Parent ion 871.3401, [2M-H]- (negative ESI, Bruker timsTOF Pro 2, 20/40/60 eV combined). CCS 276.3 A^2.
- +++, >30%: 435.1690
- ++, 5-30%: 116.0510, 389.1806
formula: C21H26F2N4O2S
precursor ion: C42H51F4N8O4S2-
smiles: CN(CC(F)F)C1CCN(C(=O)C2CSCN2C(=O)c2c[nH]c3ccccc23)CC1
